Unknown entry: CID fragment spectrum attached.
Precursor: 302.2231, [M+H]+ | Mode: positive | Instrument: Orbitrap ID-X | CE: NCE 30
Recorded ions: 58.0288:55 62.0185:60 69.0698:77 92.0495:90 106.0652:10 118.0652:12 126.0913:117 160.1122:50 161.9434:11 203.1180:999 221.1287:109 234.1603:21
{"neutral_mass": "301.2154", "precursor_ion": "C18H28N3O+", "fragments": "203.1180 C12H15N2O+; 126.0913 C7H12NO+; 92.0495 C6H6N+", "formula": "C18H27N3O", "rdbe": "7", "groups": "urea; pyridine; piperidine", "name": "N-cyclopentyl-N-methyl-4-[(pyridin-3-yl)methyl]piperidine-1-carboxamide", "smiles": "C1(Cc2cccnc2)CCN(C(=O)N(C)C2CCCC2)CC1"}
